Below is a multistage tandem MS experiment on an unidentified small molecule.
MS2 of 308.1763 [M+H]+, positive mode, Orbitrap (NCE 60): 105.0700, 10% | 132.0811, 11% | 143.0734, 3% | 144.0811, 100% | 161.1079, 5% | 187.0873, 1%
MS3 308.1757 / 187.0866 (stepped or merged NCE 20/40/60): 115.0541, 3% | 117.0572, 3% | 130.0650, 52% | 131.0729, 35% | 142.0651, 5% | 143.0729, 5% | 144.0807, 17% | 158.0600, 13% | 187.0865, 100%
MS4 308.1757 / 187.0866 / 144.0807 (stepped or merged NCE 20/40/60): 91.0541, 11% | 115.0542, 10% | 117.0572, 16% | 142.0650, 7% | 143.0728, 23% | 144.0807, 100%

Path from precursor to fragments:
C19H22N3O+, minus C8H11N gives C11H11N2O+, minus CHNO gives C10H10N+
{"formula": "C19H21N3O", "smiles": "CC(NC(=O)N1CCC2Cc3ncccc3C21)c1ccccc1"}
